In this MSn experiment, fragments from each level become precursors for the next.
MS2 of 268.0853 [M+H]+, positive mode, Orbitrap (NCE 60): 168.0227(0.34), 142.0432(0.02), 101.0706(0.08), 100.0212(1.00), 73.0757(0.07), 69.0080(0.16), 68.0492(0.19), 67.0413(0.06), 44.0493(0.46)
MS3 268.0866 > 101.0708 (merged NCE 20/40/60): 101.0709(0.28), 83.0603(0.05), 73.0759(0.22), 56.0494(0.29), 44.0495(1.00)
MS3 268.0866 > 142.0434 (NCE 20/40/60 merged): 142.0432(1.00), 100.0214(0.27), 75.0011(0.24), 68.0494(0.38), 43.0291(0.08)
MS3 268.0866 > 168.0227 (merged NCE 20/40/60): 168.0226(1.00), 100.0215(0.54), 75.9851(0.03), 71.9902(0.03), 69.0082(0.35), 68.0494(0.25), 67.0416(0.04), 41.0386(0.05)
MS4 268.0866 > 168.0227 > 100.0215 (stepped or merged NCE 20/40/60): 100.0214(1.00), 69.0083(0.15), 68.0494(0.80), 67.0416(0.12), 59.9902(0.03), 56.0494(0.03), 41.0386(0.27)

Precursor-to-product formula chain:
C10H14N5O2S+ -(C6H5N3OS)-> C4H9N2O+
C10H14N5O2S+ -(C5H6N2O2)-> C5H8N3S+
C10H14N5O2S+ -(C4H8N2O)-> C6H6N3OS+
FORMULA: C10H13N5O2S
SMILES: O=C(Nc1nc(C2CC2)ns1)NC1CCNC1=O
NAME: 1-(3-cyclopropyl-1,2,4-thiadiazol-5-yl)-3-(2-oxopyrrolidin-3-yl)urea
